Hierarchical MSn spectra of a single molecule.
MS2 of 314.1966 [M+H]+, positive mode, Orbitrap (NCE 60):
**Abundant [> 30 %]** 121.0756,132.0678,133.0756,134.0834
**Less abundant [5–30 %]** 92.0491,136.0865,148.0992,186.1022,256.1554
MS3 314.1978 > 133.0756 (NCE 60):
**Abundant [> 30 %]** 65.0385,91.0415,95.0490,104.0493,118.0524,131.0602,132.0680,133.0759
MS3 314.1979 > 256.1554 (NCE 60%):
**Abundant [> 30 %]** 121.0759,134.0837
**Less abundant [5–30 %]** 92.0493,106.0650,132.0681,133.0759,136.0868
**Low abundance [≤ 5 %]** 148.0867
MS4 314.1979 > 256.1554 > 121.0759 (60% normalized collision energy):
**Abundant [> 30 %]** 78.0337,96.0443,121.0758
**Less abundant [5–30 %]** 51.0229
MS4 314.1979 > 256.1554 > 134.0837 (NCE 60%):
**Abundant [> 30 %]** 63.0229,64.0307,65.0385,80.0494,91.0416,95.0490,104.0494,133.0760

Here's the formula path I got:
C17H24N5O+ -(C9H15N3O)-> C8H9N2+
C17H24N5O+ -(C3H6O)-> C14H18N5+ -(C7H9N3)-> C7H9N2+
C17H24N5O+ -(C3H6O)-> C14H18N5+ -(C6H8N3)-> C8H10N2+
FORMULA: C17H23N5O
SMILES: c1(N2CCOC(C)C2)cc(CNc2ncc(C)c(C)n2)ccn1
